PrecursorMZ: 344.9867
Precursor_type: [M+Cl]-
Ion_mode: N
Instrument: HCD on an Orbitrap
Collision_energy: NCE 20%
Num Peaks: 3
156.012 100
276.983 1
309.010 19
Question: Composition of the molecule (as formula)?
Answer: C13H11ClN2O3S
Question: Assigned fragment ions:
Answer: 309.010 C13H10ClN2O3S-
Question: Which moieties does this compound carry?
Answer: ester, methoxy, urea, benzene ring, thiophene, aryl chloride
Question: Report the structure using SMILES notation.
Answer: COC(=O)c1sccc1NC(=O)Nc1ccc(Cl)cc1
Question: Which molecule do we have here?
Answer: methyl 3-{[(4-chloroanilino)carbonyl]amino}-2-thiophenecarboxylate
